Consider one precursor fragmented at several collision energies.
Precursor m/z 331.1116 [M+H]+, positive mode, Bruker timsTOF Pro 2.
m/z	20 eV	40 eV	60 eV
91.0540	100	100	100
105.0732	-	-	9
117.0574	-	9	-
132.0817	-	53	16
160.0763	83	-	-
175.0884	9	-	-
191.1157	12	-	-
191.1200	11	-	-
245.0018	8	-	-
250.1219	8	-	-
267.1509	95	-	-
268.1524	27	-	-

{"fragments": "160.0763 C10H10NO+, 132.0817 C9H10N+, 91.0540 C7H7+", "formula": "C17H18N2O3S", "smiles": "O=C1Cc2ccccc2N1CCNS(=O)(=O)Cc1ccccc1"}
